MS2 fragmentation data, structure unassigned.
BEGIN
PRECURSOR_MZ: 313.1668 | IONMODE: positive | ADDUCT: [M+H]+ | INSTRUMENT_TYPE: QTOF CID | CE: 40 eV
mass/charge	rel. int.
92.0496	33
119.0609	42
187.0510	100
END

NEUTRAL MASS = 312.1586
PRECURSOR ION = C17H21N4O2+
FRAGMENTS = 187.0510 C10H7N2O2+, 119.0609 C7H7N2+, 92.0496 C6H6N+
FORMULA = C17H20N4O2
RDBE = 10
GROUPS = amide; secondary amine; pyridine; pyrrolidine; pyrimidine
SMILES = Cc1ccc2ncc(C(=O)N3CCC4CCC(C3)N4)c(=O)n2c1
